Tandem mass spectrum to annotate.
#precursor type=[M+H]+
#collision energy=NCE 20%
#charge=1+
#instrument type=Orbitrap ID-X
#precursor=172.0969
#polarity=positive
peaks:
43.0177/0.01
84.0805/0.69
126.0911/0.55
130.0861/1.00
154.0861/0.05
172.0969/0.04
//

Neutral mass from [M+H]+: 172.0969 - 1.0073 = 171.0896 Da.
One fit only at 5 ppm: C8H13NO3 (error +0.5 ppm, ring plus double bond equivalents 3).
Can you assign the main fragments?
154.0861 C8H12NO2+, loss of water (H2O)
130.0861 C6H12NO2+, loss of ketene (C2H2O)
126.0911 C7H12NO+, loss of formic acid (or H2O + CO) (CH2O2)
84.0805 C5H10N+, loss of C3H4O3; tetrahydropyridinium (piperidine type)
Fragment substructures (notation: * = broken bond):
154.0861 *C(=O)C1CCCCN1C(C)=O
130.0861 *N1CCCCC1C(=O)O
126.0911 *C1CCCCN1C(C)=O
84.0805 *C1CCCCN1*
Can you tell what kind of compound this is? Organic acids and derivatives > Carboxylic acids and derivatives
Identity: 1-acetylpiperidine-2-carboxylic acid, C8H13NO3, structure CC(=O)N1CCCCC1C(=O)O.
